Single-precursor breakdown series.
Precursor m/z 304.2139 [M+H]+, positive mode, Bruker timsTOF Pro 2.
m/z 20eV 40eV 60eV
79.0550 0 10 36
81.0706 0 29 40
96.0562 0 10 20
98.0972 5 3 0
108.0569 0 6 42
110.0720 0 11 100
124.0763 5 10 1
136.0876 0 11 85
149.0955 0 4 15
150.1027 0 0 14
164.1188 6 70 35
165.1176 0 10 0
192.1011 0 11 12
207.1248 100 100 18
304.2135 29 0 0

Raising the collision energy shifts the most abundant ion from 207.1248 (C10H15N4O+) to 110.0720 (C5H8N3+).
Q: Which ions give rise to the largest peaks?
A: 207.1248 C10H15N4O+; 192.1011 C9H12N4O+; 164.1188 C9H14N3+; 150.1027 C8H12N3+; 136.0876 C7H10N3+; 110.0720 C5H8N3+; 108.0569 C5H6N3+; 96.0562 C4H6N3+
Q: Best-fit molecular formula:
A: C16H25N5O
Q: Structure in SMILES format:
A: CC1=CCCN(C(=O)NC2CCCN(c3ccnn3C)C2)C1
